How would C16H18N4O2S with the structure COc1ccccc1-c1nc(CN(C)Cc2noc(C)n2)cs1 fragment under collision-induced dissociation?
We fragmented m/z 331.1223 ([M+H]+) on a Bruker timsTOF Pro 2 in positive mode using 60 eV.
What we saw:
{"peak_mz": [70.9961,77.0394,79.0552,91.0420,106.0660,107.0501,115.0554,116.0504,117.0576,119.0377,131.0502,133.0562,134.0200,134.0611,144.0581,160.0763,161.0306,170.0599,189.0255,204.0484], "RelativeIntensity": [27,11,7,3,7,100,5,4,2,9,3,10,2,84,3,4,3,3,4,10]}
Collision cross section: 172.6
